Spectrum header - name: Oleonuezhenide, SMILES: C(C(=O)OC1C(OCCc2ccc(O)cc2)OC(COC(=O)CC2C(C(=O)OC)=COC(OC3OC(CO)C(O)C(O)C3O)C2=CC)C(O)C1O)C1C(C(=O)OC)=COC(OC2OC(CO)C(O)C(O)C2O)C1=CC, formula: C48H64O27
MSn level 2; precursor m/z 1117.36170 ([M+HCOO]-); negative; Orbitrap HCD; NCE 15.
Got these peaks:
223.05978;29 403.12473;100(C17H23O11-) 685.23321;37(C31H41O17-)
